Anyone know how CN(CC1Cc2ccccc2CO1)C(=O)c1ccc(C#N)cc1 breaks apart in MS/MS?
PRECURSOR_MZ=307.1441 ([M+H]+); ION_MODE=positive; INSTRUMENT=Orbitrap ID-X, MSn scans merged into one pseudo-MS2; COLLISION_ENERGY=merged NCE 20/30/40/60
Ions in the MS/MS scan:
51.0229, 0.36; 75.0228, 0.51; 76.0181, 0.17; 102.0338, 0.30; 117.0699, 0.11; 120.0444, 0.23; 128.0620, 0.45; 129.0698, 0.62; 130.0288, 1.00; 130.0399, 0.64; 160.1120, 0.13; 307.1444, 0.71
